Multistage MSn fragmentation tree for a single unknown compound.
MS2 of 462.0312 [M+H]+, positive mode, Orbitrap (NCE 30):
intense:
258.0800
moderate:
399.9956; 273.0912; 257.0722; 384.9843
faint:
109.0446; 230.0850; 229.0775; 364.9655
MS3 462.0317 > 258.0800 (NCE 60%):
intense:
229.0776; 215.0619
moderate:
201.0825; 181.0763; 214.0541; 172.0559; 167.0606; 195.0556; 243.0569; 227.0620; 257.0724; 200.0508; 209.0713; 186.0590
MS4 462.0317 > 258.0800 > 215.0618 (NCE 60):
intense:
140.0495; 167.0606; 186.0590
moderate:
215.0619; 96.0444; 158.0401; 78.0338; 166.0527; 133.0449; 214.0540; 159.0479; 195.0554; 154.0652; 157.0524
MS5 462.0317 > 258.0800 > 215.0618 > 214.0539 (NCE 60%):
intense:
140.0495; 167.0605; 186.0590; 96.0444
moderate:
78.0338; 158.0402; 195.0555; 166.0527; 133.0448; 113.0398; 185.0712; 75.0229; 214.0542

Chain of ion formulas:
C16H18FIN3O4+ -(C2H7INO2)-> C14H11FN2O2+ -(C2H3O)-> C12H8FN2O+ -(H)-> C12H7FN2O+
{"formula": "C16H17FIN3O4", "class": "Organoheterocyclic compounds > Pyridines and derivatives > Pyridinecarboxylic acids and derivatives", "smiles": "O=C(NOCCO)c1cc(C)c(=O)n(C)c1Nc1ccc(I)cc1F"}
